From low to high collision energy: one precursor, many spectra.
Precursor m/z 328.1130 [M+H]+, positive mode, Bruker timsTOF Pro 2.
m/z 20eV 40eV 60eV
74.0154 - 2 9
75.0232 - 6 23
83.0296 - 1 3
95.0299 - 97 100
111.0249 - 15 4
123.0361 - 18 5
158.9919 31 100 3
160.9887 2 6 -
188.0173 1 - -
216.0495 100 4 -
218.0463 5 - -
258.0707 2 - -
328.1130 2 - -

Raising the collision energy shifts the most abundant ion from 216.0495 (C9H11FNO2S+) to 95.0299 (C6H4F+).
State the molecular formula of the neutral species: C14H18FN3O3S
Which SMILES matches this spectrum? CCCc1nc(CN(CC)S(=O)(=O)c2ccccc2F)no1
